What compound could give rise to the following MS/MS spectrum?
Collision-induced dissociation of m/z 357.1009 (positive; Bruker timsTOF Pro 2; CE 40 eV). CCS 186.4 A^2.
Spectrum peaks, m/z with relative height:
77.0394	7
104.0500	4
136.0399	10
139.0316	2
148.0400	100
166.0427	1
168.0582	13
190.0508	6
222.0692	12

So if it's [M+H]+, the molecule itself is 357.1009 - 1.0073 = 356.0936 Da.
Formula: C19H17ClN2O3, +2.4 ppm, RDBE 12 (one of 118 candidates at 10 ppm).
Taking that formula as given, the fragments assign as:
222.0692 C12H13ClNO+, loss of C7H5NO2
168.0582 C9H11ClN+, loss of C10H7NO3
148.0400 C8H6NO2+, loss of C11H12ClNO
136.0399 C7H6NO2+, loss of C12H12ClNO
77.0394 C6H5+, loss of C13H13ClN2O3; phenyl
Cleavage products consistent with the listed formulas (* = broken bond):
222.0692 *CCC(=O)N1CCc2ccc(Cl)cc2C1
168.0582 *N1CCc2ccc(Cl)cc2C1
148.0400 *Cn1c(=O)oc2ccccc21
136.0399 *n1c(=O)oc2ccccc21
So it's O=C(CCn1c(=O)oc2ccccc21)N1CCc2ccc(Cl)cc2C1, which fits C19H17ClN2O3.
